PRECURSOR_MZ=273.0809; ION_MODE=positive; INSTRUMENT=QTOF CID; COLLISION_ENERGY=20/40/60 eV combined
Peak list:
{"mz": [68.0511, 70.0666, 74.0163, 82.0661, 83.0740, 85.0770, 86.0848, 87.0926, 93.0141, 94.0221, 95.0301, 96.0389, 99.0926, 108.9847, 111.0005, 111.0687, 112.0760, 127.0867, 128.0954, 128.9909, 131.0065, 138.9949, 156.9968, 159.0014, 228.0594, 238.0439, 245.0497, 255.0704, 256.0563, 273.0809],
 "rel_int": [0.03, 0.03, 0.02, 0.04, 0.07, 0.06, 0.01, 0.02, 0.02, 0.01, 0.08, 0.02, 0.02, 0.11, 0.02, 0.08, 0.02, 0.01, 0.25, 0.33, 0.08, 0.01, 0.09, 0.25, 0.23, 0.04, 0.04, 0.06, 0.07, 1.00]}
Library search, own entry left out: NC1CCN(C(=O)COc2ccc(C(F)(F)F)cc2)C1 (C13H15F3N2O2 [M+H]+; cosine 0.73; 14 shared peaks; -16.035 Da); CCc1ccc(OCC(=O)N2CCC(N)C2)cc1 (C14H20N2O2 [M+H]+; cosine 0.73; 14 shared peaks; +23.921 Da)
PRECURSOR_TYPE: [M+H]+
Assigned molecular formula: C12H14ClFN2O2
Identify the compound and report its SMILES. NC1CCN(C(=O)COc2ccc(F)c(Cl)c2)C1
